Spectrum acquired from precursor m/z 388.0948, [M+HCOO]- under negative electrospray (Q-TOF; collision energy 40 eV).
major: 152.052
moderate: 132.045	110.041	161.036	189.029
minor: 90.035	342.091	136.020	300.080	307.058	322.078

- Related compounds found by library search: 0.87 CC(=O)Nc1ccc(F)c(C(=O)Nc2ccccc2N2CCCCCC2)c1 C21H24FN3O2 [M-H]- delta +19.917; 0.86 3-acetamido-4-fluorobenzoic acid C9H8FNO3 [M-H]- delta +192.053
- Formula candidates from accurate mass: C14H19Cl2N5O (-0.2 ppm), C17H14FN3O4 (-0.7 ppm), C12H23ClFN3OS2 (+3.2 ppm), C14H15F2N3O5 (-4.0 ppm), C13H18FN5OS2 (+8.5 ppm); 84 CHNOPSFCl formulas within 10 ppm
- Composition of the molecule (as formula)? C17H14FN3O4
- Molecule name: 5-acetamido-2-fluoro-N-(3-methyl-2-oxo-2,3-dihydro-1,3-benzoxazol-6-yl)benzamide
- Suggested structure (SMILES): CC(=O)Nc1ccc(F)c(C(=O)Nc2ccc3c(c2)oc(=O)n3C)c1
